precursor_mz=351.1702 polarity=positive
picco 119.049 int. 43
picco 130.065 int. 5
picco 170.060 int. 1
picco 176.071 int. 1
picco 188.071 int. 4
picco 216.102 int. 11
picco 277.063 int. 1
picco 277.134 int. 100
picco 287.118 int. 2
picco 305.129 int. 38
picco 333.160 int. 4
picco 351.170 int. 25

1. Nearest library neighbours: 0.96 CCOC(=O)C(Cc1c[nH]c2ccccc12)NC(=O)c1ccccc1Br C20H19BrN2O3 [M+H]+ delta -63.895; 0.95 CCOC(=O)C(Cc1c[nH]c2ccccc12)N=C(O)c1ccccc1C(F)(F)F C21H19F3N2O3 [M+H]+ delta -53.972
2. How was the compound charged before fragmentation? [M+H]+
3. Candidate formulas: C19H24F2N2S (+0.3 ppm), C21H22N2O3 (-0.3 ppm), C14H19FN8O2 (+4.1 ppm), C18H29ClF2S (-4.9 ppm); 28 CHNOPSFCl formulas within 5 ppm
4. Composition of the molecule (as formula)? C21H22N2O3
5. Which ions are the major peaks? 333.160 C21H21N2O2+; 305.129 C19H17N2O2+; 277.134 C18H17N2O+; 216.102 C13H14NO2+; 188.071 C11H10NO2+; 130.065 C9H8N+; 119.049 C8H7O+
6. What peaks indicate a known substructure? 130.065 = indolylmethyl (quinolinium)
7. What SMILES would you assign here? CCOC(=O)C(Cc1c[nH]c2ccccc12)NC(=O)c1ccc(C)cc1
8. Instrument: Orbitrap ID-X
9. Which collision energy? NCE 15%
